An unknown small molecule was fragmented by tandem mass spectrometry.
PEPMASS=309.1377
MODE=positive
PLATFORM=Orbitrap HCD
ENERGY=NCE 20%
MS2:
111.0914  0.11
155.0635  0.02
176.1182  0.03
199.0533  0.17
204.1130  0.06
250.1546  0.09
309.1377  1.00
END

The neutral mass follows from [M+H]+ as 309.1377 - 1.0073 = 308.1304 Da.
5 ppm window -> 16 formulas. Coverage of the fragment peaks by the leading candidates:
C13H22ClFN2O3 +0.4 ppm, 63%
C14H20N4O2S -0.9 ppm, 100%
C12H14F2N8 -1.7 ppm, 65%
Checked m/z 250.1546 again - fits C13H20N3O2+ under C14H20N4O2S, nothing fits under C12H14F2N8.
Fragments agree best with C14H20N4O2S, which has 7 rings plus double bonds and a -0.9 ppm error.
What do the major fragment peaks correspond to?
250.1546 C13H20N3O2+, loss of CHNS
204.1130 C11H14N3O+, loss of C3H7NOS
199.0533 C8H11N2O2S+, loss of C6H10N2
176.1182 C10H14N3+, loss of C4H7NO2S
111.0914 C6H11N2+, loss of C8H10N2O2S
Which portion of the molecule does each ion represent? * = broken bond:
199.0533 *C1NC(=S)NC(C)=C1C(=O)OCC
111.0914 *c1cn(CC)nc1C
Structure: CCOC(=O)C1=C(C)NC(=S)NC1c1cn(CC)nc1C (C14H20N4O2S).
